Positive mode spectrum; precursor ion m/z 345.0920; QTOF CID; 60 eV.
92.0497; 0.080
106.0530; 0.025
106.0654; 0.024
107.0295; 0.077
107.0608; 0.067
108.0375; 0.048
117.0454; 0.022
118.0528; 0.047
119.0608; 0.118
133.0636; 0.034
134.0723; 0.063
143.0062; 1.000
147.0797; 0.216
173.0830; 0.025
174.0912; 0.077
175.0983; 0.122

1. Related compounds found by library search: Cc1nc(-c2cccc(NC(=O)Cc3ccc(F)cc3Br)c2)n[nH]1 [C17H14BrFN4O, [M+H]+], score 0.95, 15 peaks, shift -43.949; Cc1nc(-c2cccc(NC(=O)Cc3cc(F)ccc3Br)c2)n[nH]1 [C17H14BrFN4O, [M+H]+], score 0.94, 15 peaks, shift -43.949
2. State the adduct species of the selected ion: [M+H]+
3. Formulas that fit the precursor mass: C17H14ClFN4O (+2.1 ppm), C16H14FN4O2P (+2.6 ppm), C12H16F4N2O3S (+8.6 ppm); 104 CHNOPSFCl formulas within 10 ppm
4. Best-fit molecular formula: C17H14ClFN4O
5. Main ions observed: 175.0983 C9H11N4+; 143.0062 C7H5ClF+; 92.0497 C6H6N+
6. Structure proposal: Cc1nc(-c2cccc(NC(=O)Cc3ccc(F)cc3Cl)c2)n[nH]1
7. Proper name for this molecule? 2-(2-chloro-4-fluorophenyl)-N-[3-(5-methyl-1H-1,2,4-triazol-3-yl)phenyl]acetamide
